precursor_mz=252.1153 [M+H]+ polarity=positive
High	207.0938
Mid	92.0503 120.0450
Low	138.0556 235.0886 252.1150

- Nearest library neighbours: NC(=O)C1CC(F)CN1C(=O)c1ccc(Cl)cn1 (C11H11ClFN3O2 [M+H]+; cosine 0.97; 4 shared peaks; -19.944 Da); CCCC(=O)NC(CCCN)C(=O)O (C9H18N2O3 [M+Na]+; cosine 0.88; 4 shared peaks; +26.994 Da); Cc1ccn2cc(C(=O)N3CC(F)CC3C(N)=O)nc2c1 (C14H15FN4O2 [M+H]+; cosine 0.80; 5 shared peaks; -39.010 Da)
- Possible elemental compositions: C9H15F2N3O3 (-0.5 ppm), C14H18ClNO (+1.3 ppm), C12H14FN3O2 (+4.1 ppm), C7H14F5N3O (+9.2 ppm), C9H18FN3O2S (-9.4 ppm); 11 CHNOPSFCl formulas within 10 ppm
- Write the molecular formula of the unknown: C12H14FN3O2
- Give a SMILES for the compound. O=C(N)C1CC(F)CN1C(=O)c1cccc(C)n1
- MS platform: Bruker timsTOF Pro 2
- CE: 20 eV
